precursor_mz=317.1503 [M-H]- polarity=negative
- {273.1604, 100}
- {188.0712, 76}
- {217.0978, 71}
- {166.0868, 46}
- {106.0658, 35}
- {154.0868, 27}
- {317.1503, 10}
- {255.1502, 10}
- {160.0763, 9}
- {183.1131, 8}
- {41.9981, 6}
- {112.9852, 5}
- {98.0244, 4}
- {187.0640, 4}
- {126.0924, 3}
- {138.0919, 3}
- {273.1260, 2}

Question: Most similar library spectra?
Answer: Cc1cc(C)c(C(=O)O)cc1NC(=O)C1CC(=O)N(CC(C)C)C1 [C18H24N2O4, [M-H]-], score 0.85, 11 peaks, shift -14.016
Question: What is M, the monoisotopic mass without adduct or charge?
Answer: 318.1580
Question: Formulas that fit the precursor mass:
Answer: C17H22N2O4 (-1.2 ppm), C13H26F3O3P (+1.3 ppm), C14H23FN2O5 (-4.8 ppm); 20 CHNOPSFCl formulas within 5 ppm
Question: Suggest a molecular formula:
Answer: C17H22N2O4
Question: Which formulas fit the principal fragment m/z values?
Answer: 273.1604 C16H21N2O2-; 217.0978 C12H13N2O2-; 188.0712 C11H10NO2-
Question: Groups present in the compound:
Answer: carboxylic acid; amide; lactam; benzene ring
Question: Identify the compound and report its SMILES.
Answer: Cc1ccc(NC(=O)C2CC(=O)N(CC(C)C)C2)cc1C(=O)O
Question: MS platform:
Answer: Orbitrap ID-X
Question: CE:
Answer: NCE 30
